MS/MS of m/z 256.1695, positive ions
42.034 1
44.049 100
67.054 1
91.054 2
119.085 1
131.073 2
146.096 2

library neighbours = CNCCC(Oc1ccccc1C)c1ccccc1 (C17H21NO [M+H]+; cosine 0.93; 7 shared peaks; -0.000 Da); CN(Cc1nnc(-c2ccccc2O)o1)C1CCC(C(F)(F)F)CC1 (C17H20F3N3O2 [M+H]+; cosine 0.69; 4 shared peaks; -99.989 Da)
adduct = [M+H]+
candidate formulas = C17H21NO (-0.4 ppm), C7H19F2N7O (+1.2 ppm), C9H23ClFN5 (-1.5 ppm), C12H21F4N (+4.7 ppm); 5 CHNOPSFCl formulas within 5 ppm
formula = C17H21NO
precursor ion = C17H22NO+
instrument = Orbitrap ID-X
collision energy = NCE 60
